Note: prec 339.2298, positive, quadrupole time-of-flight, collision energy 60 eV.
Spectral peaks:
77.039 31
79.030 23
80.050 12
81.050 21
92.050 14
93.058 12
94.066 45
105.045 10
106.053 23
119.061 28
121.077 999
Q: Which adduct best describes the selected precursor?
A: [M+H]+
Q: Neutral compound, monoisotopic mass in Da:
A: 338.2219
Q: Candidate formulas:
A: C16H35O5P (+0.9 ppm), C16H27FN6O (-1.5 ppm), C19H26N6 (+1.9 ppm), C13H31ClN6O2 (+8.3 ppm), C18H33F3S (-8.8 ppm); 25 CHNOPSFCl formulas within 10 ppm
Q: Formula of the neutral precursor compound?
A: C19H26N6
Q: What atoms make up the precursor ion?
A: C19H27N6+
Q: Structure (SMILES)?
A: c1nn2c(c1CN1CC(c3nc(C4CC4)n[nH]3)C(C3CC3)C1)CCC2
